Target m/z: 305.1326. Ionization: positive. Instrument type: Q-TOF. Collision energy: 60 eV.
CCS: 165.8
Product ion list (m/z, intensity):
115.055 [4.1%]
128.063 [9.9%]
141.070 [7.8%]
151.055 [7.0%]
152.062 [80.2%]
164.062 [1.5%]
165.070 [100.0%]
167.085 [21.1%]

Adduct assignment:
[M+H]+
Major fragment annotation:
167.085 C13H11+; 165.070 C13H9+; 152.062 C12H8+
What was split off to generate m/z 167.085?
C3H10N2O2S
Formula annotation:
C16H20N2O2S
What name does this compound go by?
[({[1,1'-biphenyl]-3-yl}methyl)(methyl)sulfamoyl]dimethylamine
SMILES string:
S(=O)(=O)(N(C)C)N(C)Cc1cccc(-c2ccccc2)c1
